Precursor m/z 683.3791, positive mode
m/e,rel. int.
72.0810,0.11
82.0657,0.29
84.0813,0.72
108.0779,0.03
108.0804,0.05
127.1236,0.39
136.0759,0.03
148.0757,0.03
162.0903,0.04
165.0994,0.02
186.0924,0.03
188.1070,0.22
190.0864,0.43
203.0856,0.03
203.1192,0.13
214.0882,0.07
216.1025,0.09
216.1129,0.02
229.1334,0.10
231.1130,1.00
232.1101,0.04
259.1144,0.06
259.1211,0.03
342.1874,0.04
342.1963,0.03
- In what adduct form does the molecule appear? [2M+H]+
- Neutral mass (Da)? 341.1852
- what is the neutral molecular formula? C18H23N5O2
- What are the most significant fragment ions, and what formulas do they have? 84.0813 C5H10N+; 82.0657 C5H8N+; 72.0810 C4H10N+
- Give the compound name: N-(3,4-dihydro-2H-1-benzopyran-6-yl)-5-methyl-1-(piperidin-4-yl)-1H-1,2,3-triazole-4-carboxamide
- Any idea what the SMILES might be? Cc1c(C(=O)Nc2ccc3c(c2)CCCO3)nnn1C1CCNCC1
- Instrument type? Bruker timsTOF Pro 2
- Which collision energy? 60 eV
- Collision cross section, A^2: 283.9
